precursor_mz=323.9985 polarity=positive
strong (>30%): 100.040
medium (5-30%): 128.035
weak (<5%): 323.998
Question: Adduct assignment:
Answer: [M+H]+
Question: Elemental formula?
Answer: C12H10BrN3O3
Question: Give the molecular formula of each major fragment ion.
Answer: 100.040 C4H6NO2+
Question: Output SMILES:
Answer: O=C1OCCN1Cc1nc(-c2cccc(Br)c2)no1
Question: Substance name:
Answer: 3-{[3-(3-bromophenyl)-1,2,4-oxadiazol-5-yl]methyl}-1,3-oxazolidin-2-one
Question: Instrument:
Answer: Bruker timsTOF Pro 2
Question: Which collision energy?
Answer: 20 eV
Question: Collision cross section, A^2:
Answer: 163.6
